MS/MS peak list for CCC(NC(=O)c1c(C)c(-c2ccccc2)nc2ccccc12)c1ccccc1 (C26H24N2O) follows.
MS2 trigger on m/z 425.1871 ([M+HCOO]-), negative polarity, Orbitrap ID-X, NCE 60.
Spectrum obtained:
large (over 30%) at m/z 44.9978 216.0811 [C16H10N-] 218.0967 [C16H12N-].
medium (5 to 30%) at m/z 203.0734 [C15H9N-].
